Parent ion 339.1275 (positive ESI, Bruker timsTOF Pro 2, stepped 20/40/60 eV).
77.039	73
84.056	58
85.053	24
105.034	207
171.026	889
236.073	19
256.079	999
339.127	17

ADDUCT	[M+H]+
CANDIDATE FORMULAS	C14H23FO6S (+0.8 ppm), C17H20ClFN2O2 (+1.4 ppm), C15H16F2N4O3 (+3.5 ppm), C11H22ClF3N2O4 (-5.3 ppm), C18H15FN4O2 (+6.9 ppm); 69 CHNOPSFCl formulas within 10 ppm
FORMULA	C15H16F2N4O3
PRECURSOR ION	C15H17F2N4O3+
FRAGMENTS	256.079 C12H12F2NO3+; 171.026 C8H5F2O2+; 84.056 C3H6N3+
GROUPS	tertiary amine; benzene ring; morpholine
SMILES	Cn1ncnc1C1COCCN1Cc1cccc2c1OC(F)(F)O2
